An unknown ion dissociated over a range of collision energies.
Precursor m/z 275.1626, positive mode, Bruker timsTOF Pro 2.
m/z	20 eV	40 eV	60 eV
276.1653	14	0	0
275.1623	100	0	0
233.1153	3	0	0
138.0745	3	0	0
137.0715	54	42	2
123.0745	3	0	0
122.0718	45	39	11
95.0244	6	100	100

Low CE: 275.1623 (C13H19N6O+) most intense. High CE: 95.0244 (C4H3N2O+) most intense.
adduct: [M+H]+
fragments: 137.0715 C7H9N2O+; 122.0718 C6H8N3+; 95.0244 C4H3N2O+
formula: C13H18N6O
smiles: CCCn1nccc1C(=O)NC1CCCn2ncnc21
name: 1-propyl-N-{5H,6H,7H,8H-[1,2,4]triazolo[1,5-a]pyridin-8-yl}-1H-pyrazole-5-carboxamide
